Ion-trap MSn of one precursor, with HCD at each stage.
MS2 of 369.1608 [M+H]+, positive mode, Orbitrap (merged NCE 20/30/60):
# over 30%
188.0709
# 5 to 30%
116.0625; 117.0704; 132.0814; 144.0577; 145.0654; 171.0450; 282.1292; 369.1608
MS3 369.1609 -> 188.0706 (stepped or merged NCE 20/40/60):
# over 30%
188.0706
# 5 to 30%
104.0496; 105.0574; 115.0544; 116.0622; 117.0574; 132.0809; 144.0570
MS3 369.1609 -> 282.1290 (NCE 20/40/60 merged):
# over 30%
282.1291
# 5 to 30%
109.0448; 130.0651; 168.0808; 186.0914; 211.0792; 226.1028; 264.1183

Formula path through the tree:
C21H22FN2O3+ -(C10H12FNO)-> C11H10NO2+
C21H22FN2O3+ -(C3H5NO2)-> C18H17FNO+
{"formula": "C21H21FN2O3", "smiles": "O=C1CCCc2cc(C(=O)N3CCOC(c4ccc(F)cc4)C3)ccc2N1"}
